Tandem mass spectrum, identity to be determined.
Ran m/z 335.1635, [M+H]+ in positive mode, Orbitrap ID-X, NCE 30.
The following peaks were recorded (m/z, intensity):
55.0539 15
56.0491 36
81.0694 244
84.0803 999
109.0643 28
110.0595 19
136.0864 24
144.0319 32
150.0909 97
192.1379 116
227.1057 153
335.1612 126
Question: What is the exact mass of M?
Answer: 334.1560
Question: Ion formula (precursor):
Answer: C17H24ClN4O+
Question: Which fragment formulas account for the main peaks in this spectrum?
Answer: 227.1057 C10H16ClN4+; 84.0803 C5H10N+; 81.0694 C6H9+
Question: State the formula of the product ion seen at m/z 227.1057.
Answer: C10H16ClN4+
Question: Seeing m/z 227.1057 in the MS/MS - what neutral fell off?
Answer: C7H8O
Question: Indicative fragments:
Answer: 84.0803 = tetrahydropyridinium (piperidine type)
Question: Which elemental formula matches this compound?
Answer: C17H23ClN4O
Question: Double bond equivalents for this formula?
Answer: 8
Question: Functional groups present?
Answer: amide, piperidine, pyrimidine, aryl chloride
Question: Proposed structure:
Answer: CN(c1ncc(Cl)cn1)C1CCN(C(=O)C2CC=CCC2)CC1
